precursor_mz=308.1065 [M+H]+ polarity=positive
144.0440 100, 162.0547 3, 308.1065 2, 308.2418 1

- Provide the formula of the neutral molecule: C14H17N3O3S
- Sum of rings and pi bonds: 8
- Putative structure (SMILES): CS(=O)(=O)N1CCN(C(=O)c2cccc3cc[nH]c23)CC1
- Which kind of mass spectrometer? Orbitrap ID-X
- Which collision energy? NCE 20
